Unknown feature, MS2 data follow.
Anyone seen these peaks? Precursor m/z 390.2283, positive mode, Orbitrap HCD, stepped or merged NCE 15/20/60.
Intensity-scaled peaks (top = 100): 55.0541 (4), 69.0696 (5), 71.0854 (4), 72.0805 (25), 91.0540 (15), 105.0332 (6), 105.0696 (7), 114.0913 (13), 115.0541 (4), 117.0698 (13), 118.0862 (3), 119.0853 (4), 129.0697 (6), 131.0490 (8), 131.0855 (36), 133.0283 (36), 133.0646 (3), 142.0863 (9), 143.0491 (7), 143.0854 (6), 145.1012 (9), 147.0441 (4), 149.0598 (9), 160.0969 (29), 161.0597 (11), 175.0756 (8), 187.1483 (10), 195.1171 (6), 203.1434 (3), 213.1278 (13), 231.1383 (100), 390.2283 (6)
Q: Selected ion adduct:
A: [M+H-H2O]+
Q: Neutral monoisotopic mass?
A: 407.2308
Q: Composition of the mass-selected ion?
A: C22H32NO5+
Q: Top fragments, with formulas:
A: 231.1383 C15H19O2+, 160.0969 C7H14NO3+, 133.0283 C8H5O2+, 131.0855 C10H11+, 72.0805 C4H10N+
Q: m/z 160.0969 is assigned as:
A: C7H14NO3+
Q: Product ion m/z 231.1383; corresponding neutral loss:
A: C7H13NO3
Q: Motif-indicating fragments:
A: 72.0805 = valine immonium
Q: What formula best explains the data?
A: C22H33NO6
Q: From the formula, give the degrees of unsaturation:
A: 7
Q: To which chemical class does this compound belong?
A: Organoheterocyclic compounds / Naphthofurans
Q: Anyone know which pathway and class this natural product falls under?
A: Terpenoids / Sesquiterpenoids / Drimane sesquiterpenoids
Q: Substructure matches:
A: ester; lactone; amide; alcohol
Q: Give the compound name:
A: Berkedrimane B
Q: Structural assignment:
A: CC(=O)NC(C(=O)OC1CCC(C)(C)C2CC=C3C(=O)OCC3(O)C12C)C(C)C
